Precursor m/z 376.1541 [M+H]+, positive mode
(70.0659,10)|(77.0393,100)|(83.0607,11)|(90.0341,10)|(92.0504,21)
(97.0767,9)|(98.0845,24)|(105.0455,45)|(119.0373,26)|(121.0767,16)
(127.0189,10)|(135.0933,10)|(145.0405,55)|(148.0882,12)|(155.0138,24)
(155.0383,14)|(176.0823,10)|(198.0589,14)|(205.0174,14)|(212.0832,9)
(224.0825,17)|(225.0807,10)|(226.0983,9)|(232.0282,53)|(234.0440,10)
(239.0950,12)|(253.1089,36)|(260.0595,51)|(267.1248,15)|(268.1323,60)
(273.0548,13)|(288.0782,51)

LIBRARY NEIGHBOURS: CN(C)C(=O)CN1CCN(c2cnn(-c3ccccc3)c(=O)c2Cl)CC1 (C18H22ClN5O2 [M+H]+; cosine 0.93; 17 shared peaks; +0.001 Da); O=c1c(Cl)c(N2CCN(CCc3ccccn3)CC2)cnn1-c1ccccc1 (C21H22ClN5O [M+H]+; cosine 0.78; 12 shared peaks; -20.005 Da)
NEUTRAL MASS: 375.1462
FORMULA: C18H22ClN5O2
PRECURSOR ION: C18H23ClN5O2+
SMILES: CCNC(=O)CN1CCN(c2cnn(-c3ccccc3)c(=O)c2Cl)CC1
INSTRUMENT: Bruker timsTOF Pro 2
COLLISION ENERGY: 60 eV
CCS: 200.7
